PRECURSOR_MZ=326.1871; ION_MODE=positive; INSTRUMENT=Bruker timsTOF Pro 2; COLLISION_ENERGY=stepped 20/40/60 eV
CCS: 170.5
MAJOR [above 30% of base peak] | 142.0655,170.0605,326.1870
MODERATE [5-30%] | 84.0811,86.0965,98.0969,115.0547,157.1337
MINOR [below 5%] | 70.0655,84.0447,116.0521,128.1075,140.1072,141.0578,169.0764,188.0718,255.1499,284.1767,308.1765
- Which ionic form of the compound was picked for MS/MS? [M+H]+
- Which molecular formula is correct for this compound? C19H23N3O2
- Predicted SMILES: O=C1CCN(C(=O)Cc2ccc3cccnc3c2)CCCCCN1
